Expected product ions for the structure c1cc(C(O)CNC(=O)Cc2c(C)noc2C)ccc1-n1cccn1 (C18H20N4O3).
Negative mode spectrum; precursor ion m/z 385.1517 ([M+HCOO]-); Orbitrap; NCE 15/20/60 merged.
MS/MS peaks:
LARGE (> 30 %) at m/z 339.146 [C18H19N4O3-].
MEDIUM (5–30 %) at m/z 41.998 [CNO-], 44.998, 112.040.
SMALL (≤ 5 %) at m/z 69.034, 97.029, 144.045 [C9H6NO-], 298.119.
